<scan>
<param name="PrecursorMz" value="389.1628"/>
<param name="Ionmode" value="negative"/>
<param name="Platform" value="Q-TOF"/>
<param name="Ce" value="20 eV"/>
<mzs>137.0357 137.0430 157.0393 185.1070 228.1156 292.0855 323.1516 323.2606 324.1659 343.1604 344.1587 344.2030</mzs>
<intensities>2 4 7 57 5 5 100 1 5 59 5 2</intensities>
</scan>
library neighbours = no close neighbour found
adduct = [M+HCOO]-
neutral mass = 344.1649
formula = C18H21FN4O2
name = (2S,4R)-1-[1-(2,5-dimethylphenyl)-5-methyl-1H-pyrazole-4-carbonyl]-4-fluoropyrrolidine-2-carboxamide
smiles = Cc1ccc(C)c(-n2ncc(C(=O)N3CC(F)CC3C(N)=O)c2C)c1
